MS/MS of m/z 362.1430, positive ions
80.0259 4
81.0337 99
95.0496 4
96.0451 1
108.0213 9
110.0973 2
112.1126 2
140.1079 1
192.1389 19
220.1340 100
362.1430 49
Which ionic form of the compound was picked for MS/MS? [M+H]+. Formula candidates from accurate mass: C19H23NO4S (+2.6 ppm), C12H23F3N3O4P (-5.8 ppm), C10H22F3N7S2 (+7.5 ppm); 79 CHNOPSFCl formulas within 10 ppm. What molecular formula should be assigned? C19H23NO4S. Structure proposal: O=C(c1ccc(CS(=O)(=O)c2ccccc2)o1)N1CCCCCCC1. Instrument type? Bruker timsTOF Pro 2. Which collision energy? stepped 20/40/60 eV. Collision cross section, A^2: 186.6.
